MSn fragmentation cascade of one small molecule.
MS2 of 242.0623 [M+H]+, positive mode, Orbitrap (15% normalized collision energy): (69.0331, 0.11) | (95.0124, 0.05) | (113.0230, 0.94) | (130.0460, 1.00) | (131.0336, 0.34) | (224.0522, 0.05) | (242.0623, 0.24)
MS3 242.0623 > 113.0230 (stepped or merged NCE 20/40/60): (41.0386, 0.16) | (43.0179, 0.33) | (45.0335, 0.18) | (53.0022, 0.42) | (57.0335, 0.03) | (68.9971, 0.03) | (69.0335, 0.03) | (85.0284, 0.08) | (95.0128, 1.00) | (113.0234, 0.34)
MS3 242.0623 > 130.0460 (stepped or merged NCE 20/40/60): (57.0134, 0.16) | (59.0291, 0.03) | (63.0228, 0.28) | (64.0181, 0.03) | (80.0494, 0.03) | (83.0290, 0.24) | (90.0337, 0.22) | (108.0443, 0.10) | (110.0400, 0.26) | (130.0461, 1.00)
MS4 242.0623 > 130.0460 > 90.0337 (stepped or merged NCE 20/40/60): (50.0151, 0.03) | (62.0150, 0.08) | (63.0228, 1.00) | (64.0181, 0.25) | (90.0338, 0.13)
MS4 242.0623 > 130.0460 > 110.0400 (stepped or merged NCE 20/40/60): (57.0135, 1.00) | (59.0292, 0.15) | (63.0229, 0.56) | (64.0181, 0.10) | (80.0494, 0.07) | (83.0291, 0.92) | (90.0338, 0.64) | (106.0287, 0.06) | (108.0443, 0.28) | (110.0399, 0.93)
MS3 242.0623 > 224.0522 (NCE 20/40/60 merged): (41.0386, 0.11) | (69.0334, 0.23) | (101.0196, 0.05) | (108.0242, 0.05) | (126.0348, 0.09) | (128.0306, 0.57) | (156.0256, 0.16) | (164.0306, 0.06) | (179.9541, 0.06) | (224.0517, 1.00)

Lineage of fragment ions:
C11H10F2NO3+ -(C6H5F2N)-> C5H5O3+
C11H10F2NO3+ -(C5H4O3)-> C6H6F2N+ -(F2H2)-> C6H4N+
C11H10F2NO3+ -(C5H4O3)-> C6H6F2N+ -(FH)-> C6H5FN+
C11H10F2NO3+ -(H2O)-> C11H8F2NO2+
Question: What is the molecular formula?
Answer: C11H9F2NO3
Question: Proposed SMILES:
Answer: O=C(O)C1(C(=O)Nc2c(F)cccc2F)CC1
